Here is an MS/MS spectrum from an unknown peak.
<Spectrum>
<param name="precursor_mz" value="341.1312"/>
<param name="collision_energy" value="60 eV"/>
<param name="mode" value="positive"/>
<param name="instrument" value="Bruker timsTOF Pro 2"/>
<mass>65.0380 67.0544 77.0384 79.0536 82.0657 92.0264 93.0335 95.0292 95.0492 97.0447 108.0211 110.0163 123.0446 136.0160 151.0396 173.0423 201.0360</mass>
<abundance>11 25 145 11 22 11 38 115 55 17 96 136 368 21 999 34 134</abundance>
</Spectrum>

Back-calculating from [M+H]+, 341.1312 - 1.0073 yields a neutral mass of 340.1239 Da.
Exam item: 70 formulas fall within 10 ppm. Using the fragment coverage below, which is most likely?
C9H18F2N8O2S -0.7 ppm, 100%
C16H18F2N2O4 +1.4 ppm, 100%
C12H17FN8OS +2.7 ppm, 100%
C11H19ClF2N6O2 +3.9 ppm, 100%
Coverage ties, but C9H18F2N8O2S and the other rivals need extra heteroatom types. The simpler C16H18F2N2O4 is right (+1.4 ppm; RDBE 8).
Main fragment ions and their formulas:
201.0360 C9H7F2O3+, loss of C7H12N2O
173.0423 C8H7F2O2+, loss of C8H12N2O2
123.0446 C7H7O2+, loss of C9H12F2N2O2
95.0492 C6H7O+, loss of C10H12F2N2O3
93.0335 C6H5O+, loss of C10H14F2N2O3
77.0384 C6H5+, loss of C10H14F2N2O4; phenyl
Best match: COc1cc(C(=O)N2C3CCC2CC(=O)NC3)ccc1OC(F)F [C16H18F2N2O4]
